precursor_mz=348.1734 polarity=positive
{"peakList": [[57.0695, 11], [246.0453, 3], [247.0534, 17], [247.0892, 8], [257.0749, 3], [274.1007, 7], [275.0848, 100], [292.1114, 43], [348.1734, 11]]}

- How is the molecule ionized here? [M+H]+
- Which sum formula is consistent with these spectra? C18H25N3O2S
- Elemental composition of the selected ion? C18H26N3O2S+
- Major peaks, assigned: 292.1114 C14H18N3O2S+, 275.0848 C14H15N2O2S+, 247.0892 C13H15N2OS+, 247.0534 C12H11N2O2S+, 57.0695 C4H9+
- Neutral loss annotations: C4H8 (butene) to 292.1114
- Notable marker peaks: 57.0695 = butyl cation
- What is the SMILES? CCOc1ccc2nc(N3CCC(C(=O)NC(C)(C)C)C3)sc2c1
- Instrument: Orbitrap ID-X
- Collision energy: 45% (normalized)
